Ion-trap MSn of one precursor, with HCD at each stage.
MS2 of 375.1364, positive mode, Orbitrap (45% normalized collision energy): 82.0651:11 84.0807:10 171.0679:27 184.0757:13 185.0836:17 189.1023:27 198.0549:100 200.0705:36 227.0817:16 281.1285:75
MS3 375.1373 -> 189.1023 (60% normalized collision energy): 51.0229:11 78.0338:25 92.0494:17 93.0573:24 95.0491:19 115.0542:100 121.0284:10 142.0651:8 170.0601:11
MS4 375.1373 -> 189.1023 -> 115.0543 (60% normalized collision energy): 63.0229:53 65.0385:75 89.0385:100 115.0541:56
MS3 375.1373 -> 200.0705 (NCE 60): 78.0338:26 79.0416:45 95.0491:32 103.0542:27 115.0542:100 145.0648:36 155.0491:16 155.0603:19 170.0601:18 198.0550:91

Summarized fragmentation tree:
C19H23N2O4S+ -(C8H10O3S)-> C11H13N2O+
C19H23N2O4S+ -(C7H13NO2S)-> C12H10NO2+
ADDUCT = [M+H]+
FORMULA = C19H22N2O4S
SMILES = CCS(=O)(=O)C1CCN(C(=O)c2cnccc2Oc2ccccc2)CC1
